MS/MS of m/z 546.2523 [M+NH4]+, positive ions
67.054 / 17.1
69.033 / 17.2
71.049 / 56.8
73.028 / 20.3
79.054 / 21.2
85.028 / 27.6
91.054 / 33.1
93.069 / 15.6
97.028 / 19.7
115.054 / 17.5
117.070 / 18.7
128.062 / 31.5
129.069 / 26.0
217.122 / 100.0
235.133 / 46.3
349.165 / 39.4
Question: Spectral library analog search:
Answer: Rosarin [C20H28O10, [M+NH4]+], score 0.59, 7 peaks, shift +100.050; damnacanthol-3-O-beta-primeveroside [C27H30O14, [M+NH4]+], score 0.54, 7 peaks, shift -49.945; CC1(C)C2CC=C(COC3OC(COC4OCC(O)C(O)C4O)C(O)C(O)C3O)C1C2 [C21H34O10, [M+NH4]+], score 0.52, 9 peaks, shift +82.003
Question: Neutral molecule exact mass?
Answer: 528.2207
Question: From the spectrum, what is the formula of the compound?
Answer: C25H36O12
Question: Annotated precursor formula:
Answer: C25H40NO12+
Question: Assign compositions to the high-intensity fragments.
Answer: 349.165 C19H25O6+; 235.133 C14H19O3+; 217.122 C14H17O2+; 91.054 C7H7+; 71.049 C4H7O+
Question: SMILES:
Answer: OC1C(CO)OC(OC(CCO)CCC=CC#CC#CC=CCO)C(OC2OCC(O)C(O)C2O)C1O
Question: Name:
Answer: Coreoside b
Question: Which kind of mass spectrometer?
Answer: Orbitrap ID-X
Question: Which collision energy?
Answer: stepped or merged NCE 15/20/60
